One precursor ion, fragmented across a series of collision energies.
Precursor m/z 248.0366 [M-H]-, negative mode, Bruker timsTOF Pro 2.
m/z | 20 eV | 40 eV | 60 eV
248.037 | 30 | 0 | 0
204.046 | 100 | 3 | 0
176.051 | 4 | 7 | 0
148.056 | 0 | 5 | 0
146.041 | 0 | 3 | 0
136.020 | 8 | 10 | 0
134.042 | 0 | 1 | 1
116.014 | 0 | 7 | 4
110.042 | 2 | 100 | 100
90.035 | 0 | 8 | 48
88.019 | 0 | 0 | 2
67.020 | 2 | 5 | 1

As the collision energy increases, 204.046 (C11H7FNO2-) gives way to 110.042 (C6H5FN-) as the dominant ion.
{"fragments": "204.046 C11H7FNO2-, 110.042 C6H5FN-, 90.035 C6H4N-", "formula": "C12H8FNO4", "smiles": "O=C(Nc1cc(F)ccc1C(=O)O)c1ccoc1", "name": "4-fluoro-2-(furan-3-amido)benzoic acid"}
